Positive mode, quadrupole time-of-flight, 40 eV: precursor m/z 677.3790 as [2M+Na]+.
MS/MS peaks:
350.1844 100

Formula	C19H25N3O2
